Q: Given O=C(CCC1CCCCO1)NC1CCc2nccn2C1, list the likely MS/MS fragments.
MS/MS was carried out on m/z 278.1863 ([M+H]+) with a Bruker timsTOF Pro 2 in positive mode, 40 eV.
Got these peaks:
# above 30% of base peak
95.0608 [C5H7N2+]	121.0765 [C7H9N2+]	138.1029 [C7H12N3+]	139.0871	278.1865 [C15H24N3O2+]
# 5-30%
69.0451 [C3H5N2+]	81.0449 [C4H5N2+]	81.0700 [C6H9+]	82.0528 [C4H6N2+]	85.0284 [C4H5O2+]	95.0859 [C7H11+]	97.0649 [C6H9O+]	106.0529 [C6H6N2+]	119.0608 [C7H7N2+]	123.0807 [C8H11O+]	141.0907 [C8H13O2+]
CCS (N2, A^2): 167.1
